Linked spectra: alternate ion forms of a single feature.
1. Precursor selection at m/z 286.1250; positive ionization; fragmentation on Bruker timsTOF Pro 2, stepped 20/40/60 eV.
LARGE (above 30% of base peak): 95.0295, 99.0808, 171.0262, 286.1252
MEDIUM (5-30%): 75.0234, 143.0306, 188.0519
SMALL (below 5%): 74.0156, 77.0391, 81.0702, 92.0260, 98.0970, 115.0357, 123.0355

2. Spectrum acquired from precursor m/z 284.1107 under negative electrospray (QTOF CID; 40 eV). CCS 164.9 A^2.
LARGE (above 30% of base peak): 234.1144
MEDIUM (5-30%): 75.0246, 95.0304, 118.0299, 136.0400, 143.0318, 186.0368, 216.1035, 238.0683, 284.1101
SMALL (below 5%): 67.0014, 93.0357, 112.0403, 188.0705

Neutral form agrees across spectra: 285.1177 from 286.1250 as [M+H]+, 285.1180 from 284.1107 as [M-H]-.
formula: C14H17F2NO3
fragments: from the [M+H]+ precursor, 188.0519 C8H8F2NO2+; 171.0262 C8H5F2O2+; 143.0306 C7H5F2O+; 99.0808 C6H11O+; 95.0295 C6H4F+
smiles: CC1OCCC1(C)NC(=O)c1cccc(OC(F)F)c1
